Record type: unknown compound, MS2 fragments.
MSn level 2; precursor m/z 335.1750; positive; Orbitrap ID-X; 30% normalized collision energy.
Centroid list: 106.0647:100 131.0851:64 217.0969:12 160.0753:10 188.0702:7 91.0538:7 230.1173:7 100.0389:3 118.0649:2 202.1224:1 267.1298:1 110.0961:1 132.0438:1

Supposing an [M+H]+ ion, M works out to 335.1750 - 1.0073 = 334.1677 Da.
20 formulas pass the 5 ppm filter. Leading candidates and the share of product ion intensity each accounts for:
C21H22N2O2 -1.2 ppm, 99%
C16H23ClN6 +1.3 ppm, 92%
C18H23FN2O3 -4.6 ppm, 99%
Rather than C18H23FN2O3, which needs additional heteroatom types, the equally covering C21H22N2O2 is selected (-1.2 ppm, RDBE 12).
Annotated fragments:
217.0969 C12H13N2O2+, loss of C9H10
188.0702 C11H10NO2+, loss of C10H13N
160.0753 C10H10NO+, loss of C11H13NO
131.0851 C10H11+, loss of C11H12N2O2
106.0647 C7H8N+, loss of C14H15NO2
Fragment-to-structure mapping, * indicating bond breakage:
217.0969 *CNC(=O)C1CC(=O)N(c2ccccc2)C1
188.0702 *C(=O)C1CC(=O)N(c2ccccc2)C1
160.0753 *C1CC(=O)N(c2ccccc2)C1
131.0851 *CC1CC1c1ccccc1
It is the C21H22N2O2 compound drawn as O=C(NCC1CC1c1ccccc1)C1CC(=O)N(c2ccccc2)C1.
